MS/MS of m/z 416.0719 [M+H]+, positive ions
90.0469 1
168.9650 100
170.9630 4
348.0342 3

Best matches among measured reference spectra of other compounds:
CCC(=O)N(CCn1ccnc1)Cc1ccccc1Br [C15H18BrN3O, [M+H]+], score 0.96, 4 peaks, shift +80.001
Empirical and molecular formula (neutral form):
C18H18BrN5O2
Give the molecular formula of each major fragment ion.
168.9650 C7H6Br+
Contained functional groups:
amide; benzene ring; imidazole; aryl bromide
SMILES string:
Cn1nc(C(=O)N(CCn2ccnc2)Cc2ccccc2Br)ccc1=O
MS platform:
Bruker timsTOF Pro 2
CE:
40 eV
Collision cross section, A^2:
189.2
